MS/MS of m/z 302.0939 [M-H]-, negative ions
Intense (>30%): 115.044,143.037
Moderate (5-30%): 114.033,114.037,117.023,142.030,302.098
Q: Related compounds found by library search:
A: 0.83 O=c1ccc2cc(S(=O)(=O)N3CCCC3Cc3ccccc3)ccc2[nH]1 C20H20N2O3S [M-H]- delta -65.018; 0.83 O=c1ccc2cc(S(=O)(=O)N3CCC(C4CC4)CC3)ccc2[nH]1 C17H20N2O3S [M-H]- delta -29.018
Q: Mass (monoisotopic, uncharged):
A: 303.1008
Q: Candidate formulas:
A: C11H13N9S (-0.9 ppm), C18H13N3O2 (+1.3 ppm), C12H15F2N3O4 (-6.2 ppm), C9H16F3N3O5 (-10.0 ppm); 46 CHNOPSFCl formulas within 10 ppm
Q: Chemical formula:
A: C18H13N3O2
Q: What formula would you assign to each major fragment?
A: 143.037 C9H5NO-; 142.030 C9H4NO-; 117.023 C7H3NO-; 115.044 C8H5N-; 114.037 C8H4N-
Q: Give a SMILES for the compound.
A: c12ccc(OC)cc1ccc(C(=O)Nc1ccc(C#N)cc1)n2
Q: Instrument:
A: Bruker timsTOF Pro 2
Q: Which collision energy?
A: 40 eV
Q: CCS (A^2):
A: 178.0
